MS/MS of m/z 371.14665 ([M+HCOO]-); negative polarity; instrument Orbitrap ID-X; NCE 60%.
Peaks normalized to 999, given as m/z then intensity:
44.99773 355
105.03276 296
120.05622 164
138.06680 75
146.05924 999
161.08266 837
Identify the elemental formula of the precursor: C17H19N6O4-
Identify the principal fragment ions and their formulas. 161.08266 C8H9N4-; 146.05924 C7H6N4-; 138.06680 C6H8N3O-; 120.05622 C6H6N3-
Write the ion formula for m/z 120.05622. C6H6N3-
So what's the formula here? C16H18N6O2
Total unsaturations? 11
Notes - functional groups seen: methoxy; urea; pyridine; pyrazole
What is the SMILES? COc1ncccc1CNC(=O)Nc1cnc2c(c1)c(C)nn2C
